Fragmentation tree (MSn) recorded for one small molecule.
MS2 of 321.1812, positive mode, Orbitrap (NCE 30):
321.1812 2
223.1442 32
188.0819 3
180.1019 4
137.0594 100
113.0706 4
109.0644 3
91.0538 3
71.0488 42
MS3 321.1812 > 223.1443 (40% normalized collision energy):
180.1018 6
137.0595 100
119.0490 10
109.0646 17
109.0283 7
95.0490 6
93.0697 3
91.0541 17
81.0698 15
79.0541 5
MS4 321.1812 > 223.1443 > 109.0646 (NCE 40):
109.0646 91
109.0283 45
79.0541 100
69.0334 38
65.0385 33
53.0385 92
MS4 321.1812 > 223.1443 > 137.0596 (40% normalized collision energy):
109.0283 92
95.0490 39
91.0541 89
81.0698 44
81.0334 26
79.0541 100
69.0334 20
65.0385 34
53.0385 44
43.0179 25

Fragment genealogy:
C17H25N2O4+ -(C5H6O2)-> C12H19N2O2+ -(C5H10N2O)-> C7H9O+
C17H25N2O4+ -(C5H6O2)-> C12H19N2O2+ -(C4H10N2)-> C8H9O2+
- Precursor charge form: [M+H]+
- What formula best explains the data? C17H24N2O4
- Annotated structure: c1(C(C)C)ccoc1C(=O)N1CCN(C(=O)C2CCCO2)CC1
